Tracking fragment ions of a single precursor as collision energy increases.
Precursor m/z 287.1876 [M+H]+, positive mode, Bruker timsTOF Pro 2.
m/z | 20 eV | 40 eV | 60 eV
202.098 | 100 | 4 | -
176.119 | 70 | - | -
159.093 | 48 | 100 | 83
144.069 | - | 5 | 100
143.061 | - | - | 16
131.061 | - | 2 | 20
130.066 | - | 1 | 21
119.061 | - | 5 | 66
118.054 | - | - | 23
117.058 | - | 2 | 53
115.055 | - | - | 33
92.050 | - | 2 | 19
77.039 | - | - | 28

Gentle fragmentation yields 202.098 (C11H12N3O+) as the main ion, while stronger fragmentation makes 144.069 (C9H8N2+) the main ion.
Question: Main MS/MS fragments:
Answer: 202.098 C11H12N3O+; 176.119 C10H14N3+; 159.093 C10H11N2+; 144.069 C9H8N2+; 143.061 C9H7N2+; 131.061 C8H7N2+; 130.066 C9H8N+; 119.061 C7H7N2+
Question: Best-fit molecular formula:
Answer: C16H22N4O
Question: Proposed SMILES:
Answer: Cn1nc(CCNC(=O)NC2CCCC2)c2ccccc21
